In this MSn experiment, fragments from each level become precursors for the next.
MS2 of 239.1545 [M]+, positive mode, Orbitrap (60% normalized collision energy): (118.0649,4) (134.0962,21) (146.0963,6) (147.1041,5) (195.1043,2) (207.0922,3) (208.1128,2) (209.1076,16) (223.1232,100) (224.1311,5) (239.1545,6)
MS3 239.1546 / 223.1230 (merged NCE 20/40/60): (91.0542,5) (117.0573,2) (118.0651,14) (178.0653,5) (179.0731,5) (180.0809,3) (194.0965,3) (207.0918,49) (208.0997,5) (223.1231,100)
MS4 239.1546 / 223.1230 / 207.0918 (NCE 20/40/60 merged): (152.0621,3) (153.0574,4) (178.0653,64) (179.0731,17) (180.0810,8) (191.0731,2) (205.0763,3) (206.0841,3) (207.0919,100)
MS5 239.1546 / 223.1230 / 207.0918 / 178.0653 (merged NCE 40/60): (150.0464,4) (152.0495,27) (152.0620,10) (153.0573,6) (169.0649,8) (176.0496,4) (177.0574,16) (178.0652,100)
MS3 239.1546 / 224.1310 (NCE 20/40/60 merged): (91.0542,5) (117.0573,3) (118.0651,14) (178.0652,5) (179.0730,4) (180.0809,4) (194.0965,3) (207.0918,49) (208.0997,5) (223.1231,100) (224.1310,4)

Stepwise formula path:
C16H19N2+, minus CH4 gives C15H15N2+, minus CH4 gives C14H11N2+, minus CH3N gives C13H8N+
C16H19N2+, minus CH3 gives C15H16N2+
Which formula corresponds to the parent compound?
C16H19N2+
Assign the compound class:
Benzene and substituted derivatives / Styrenes
Structure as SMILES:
CN(C)c1ccc(C=Cc2cccc[n+]2C)cc1
Identify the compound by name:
N,N-dimethyl-4-[2-(1-methylpyridin-1-ium-2-yl)ethenyl]aniline
